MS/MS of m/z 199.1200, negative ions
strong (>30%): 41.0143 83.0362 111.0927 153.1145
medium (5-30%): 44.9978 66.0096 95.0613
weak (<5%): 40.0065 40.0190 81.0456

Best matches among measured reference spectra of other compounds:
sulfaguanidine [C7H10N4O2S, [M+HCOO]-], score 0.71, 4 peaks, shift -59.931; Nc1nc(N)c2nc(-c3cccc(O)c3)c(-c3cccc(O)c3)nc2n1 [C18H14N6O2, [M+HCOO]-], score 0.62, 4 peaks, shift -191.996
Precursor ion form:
[M+HCOO]-
So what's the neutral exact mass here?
154.1218
Formula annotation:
C7H14N4
Parent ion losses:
CH2O2 (formic acid from the adduct) to 153.1145
Unsaturation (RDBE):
3
Compound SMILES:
CCC(C)(C)N=C(N)NC#N
Structure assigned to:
Guancydine
MS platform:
Orbitrap ID-X, MSn scans merged into one pseudo-MS2
Which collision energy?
stepped or merged NCE 15/20/40/60
